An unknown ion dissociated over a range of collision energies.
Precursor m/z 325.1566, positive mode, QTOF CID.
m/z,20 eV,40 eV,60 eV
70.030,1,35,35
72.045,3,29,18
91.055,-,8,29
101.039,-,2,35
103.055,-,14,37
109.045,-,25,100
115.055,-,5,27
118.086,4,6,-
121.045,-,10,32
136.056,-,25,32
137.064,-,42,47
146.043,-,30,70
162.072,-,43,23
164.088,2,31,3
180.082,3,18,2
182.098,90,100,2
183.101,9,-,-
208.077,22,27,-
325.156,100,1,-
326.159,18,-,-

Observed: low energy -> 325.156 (C16H22FN2O4+) base peak; high energy -> 109.045 (C7H6F+) base peak.
ADDUCT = [M+H]+
FORMULA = C16H21FN2O4
SMILES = COC1COCC1NC(=O)N1CCOC(c2ccc(F)cc2)C1
